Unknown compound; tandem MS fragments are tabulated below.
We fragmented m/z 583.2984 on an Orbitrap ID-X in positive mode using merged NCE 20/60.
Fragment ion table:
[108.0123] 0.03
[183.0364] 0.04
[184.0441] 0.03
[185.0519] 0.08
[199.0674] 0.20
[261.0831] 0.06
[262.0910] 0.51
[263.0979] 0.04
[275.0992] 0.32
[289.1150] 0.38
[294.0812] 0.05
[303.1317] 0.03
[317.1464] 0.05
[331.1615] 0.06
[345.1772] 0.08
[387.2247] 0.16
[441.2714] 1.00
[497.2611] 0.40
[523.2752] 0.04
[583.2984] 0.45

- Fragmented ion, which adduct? [M]+
- What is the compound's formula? C37H44O4P+
- Name: mitoquinone
- Elucidated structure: COC1=C(OC)C(=O)C(CCCCCCCCCC[P+](c2ccccc2)(c2ccccc2)c2ccccc2)=C(C)C1=O
